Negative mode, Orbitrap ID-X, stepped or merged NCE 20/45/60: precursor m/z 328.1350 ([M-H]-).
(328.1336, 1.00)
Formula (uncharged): C15H19N7S.
